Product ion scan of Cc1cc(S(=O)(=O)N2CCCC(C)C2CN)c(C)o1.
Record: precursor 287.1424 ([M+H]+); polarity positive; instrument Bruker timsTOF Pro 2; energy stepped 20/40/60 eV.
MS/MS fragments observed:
Ion m/z = 270.117,159.012,287.143,111.045,202.054,112.113,98.097,95.050
Height = 1.00,0.50,0.44,0.35,0.21,0.19,0.19,0.11
annotation = C13H20NO3S+,C6H7O3S+,C13H23N2O3S+,-,C8H12NO3S+,C7H14N+,C6H12N+,C6H7O+
CCS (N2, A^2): 167.0
